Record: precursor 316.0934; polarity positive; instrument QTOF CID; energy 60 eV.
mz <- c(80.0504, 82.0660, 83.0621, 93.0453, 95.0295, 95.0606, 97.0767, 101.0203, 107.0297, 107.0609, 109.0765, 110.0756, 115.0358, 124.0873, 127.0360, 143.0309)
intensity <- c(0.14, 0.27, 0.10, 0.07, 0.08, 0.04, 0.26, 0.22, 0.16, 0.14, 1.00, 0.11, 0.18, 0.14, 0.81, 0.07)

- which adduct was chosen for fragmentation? [M+H]+
- Which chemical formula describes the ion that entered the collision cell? C13H16F2N3O2S+
- Top-ranked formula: C13H15F2N3O2S
- Which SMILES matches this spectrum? Cc1cc(F)c(S(=O)(=O)NCc2cnn(C)c2C)cc1F
